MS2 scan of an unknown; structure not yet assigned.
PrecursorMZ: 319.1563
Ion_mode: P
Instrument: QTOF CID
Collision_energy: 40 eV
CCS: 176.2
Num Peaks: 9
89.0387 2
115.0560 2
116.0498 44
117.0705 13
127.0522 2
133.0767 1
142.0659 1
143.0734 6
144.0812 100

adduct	[M+H]+
formula	C19H18N4O
name	1-[(4-cyanophenyl)methyl]-3-[2-(1H-indol-4-yl)ethyl]urea
smiles	N#Cc1ccc(CNC(=O)NCCc2cccc3[nH]ccc23)cc1
